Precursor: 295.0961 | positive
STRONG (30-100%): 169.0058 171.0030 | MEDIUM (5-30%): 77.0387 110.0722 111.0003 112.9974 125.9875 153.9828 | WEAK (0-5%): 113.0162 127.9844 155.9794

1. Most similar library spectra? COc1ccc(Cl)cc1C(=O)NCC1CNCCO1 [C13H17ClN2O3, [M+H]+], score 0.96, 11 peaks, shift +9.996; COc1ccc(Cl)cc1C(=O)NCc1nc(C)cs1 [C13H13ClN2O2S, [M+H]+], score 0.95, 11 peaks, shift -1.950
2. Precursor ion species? [M+H]+
3. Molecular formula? C13H15ClN4O2
4. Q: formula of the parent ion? C13H16ClN4O2+
5. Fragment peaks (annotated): 169.0058 C8H6ClO2+; 111.0003 C6H4Cl+; 77.0387 C6H5+
6. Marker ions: 77.0387 = phenyl
7. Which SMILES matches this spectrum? CCn1cnnc1CNC(=O)c1cc(Cl)ccc1OC
8. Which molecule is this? 5-chloro-N-[(4-ethyl-4H-1,2,4-triazol-3-yl)methyl]-2-methoxybenzamide
9. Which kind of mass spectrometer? Bruker timsTOF Pro 2
10. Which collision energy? 40 eV
11. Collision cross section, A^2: 169.7
